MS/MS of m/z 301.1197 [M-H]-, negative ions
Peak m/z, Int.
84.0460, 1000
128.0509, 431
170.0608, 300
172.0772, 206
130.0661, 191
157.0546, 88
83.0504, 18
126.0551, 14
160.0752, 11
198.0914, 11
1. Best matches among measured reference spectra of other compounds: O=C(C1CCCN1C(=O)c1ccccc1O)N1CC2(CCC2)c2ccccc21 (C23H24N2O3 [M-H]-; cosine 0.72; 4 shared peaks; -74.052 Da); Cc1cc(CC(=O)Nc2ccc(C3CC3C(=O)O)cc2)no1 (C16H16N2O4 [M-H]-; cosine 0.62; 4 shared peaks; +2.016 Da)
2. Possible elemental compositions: C16H18N2O4 (+1.1 ppm), C10H23ClN2O6 (+8.3 ppm), C12H24ClFO5 (-8.8 ppm); 41 CHNOPSFCl formulas within 10 ppm
3. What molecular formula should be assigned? C16H18N2O4
4. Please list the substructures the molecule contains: carboxylic acid, amide, benzene ring
5. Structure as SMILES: CC(=O)N1CCC(NC(=O)C2(C(=O)O)CC2)c2ccccc21
6. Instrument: Bruker timsTOF Pro 2
7. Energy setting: 40 eV
8. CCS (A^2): 176.9
